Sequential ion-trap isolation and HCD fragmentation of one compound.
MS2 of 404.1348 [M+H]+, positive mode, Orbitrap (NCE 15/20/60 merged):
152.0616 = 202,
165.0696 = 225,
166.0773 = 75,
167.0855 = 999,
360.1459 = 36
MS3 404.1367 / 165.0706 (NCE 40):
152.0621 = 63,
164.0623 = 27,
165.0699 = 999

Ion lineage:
C21H18N5O4+, minus C8H9N5O4 gives C13H9+
1. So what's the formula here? C21H17N5O4
2. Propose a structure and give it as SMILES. c1ccccc1C(OC(=O)Nc1ncnc2c1ncn2CC(=O)O)c1ccccc1
